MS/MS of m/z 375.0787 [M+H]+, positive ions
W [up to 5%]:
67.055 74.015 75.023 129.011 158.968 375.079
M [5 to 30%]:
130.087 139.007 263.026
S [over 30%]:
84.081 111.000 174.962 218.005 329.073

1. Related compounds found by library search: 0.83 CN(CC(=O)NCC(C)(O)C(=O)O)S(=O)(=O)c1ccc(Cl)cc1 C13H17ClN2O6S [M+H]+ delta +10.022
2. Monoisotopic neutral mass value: 374.0703
3. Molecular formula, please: C15H19ClN2O5S
4. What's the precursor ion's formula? C15H20ClN2O5S+
5. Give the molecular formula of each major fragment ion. 218.005 C8H9ClNO2S+; 174.962 C6H4ClO2S+; 111.000 C6H4Cl+
6. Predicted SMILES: C=CCCC(NC(=O)C(C)NS(=O)(=O)c1ccc(Cl)cc1)C(=O)O
7. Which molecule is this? 2-[2-(4-chlorobenzenesulfonamido)propanamido]hex-5-enoic acid
8. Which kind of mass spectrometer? Bruker timsTOF Pro 2
9. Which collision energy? stepped 20/40/60 eV
10. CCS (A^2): 185.5
